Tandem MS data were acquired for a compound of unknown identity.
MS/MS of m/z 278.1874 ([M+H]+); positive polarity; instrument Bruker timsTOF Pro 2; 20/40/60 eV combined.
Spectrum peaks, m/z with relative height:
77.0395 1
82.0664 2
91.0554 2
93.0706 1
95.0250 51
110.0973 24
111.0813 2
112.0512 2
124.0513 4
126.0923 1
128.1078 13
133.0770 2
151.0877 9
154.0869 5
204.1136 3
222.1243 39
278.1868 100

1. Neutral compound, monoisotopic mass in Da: 277.1790
2. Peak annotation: 222.1243 C11H16N3O2+; 110.0973 C7H12N+; 95.0250 C4H3N2O+
3. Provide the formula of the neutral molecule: C15H23N3O2
4. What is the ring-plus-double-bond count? 6
5. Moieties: amide; pyrrolidine; pyrazole
6. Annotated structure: c1(C(=O)N2CCCC23CCOC3)ccnn1CC(C)C
